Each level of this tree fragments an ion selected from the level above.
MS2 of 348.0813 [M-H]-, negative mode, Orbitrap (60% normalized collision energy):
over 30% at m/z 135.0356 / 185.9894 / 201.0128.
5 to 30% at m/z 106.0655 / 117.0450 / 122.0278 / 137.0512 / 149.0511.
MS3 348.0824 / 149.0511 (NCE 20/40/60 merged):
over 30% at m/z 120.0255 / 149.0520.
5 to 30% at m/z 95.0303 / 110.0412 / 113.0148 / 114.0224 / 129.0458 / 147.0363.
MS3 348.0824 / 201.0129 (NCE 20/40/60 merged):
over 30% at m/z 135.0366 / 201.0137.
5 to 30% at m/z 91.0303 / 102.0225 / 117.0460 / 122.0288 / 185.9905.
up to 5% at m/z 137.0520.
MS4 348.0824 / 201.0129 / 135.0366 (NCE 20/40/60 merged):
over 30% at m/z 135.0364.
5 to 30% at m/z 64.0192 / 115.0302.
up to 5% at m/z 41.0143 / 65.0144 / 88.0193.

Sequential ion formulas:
C16H15FN3O3S-, minus C8H9NO3S gives C8H6FN2-
1. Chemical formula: C16H16FN3O3S
2. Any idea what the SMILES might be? Cc1ccccc1NC(=O)CN1c2cc(F)ccc2N(C)S1(=O)=O
